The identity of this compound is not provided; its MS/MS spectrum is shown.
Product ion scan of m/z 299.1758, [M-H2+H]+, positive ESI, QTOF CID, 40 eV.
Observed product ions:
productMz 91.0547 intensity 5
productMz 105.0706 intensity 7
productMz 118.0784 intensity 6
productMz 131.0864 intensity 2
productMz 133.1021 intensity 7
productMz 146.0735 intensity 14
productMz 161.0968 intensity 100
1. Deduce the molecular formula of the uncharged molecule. C18H24N2O2
2. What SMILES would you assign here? N(CC1CCOC1c1ccccc1)C(=O)NC1C=CCCC1
3. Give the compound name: 1-(cyclohex-2-en-1-yl)-3-{[(2S,3R)-2-phenyloxolan-3-yl]methyl}urea
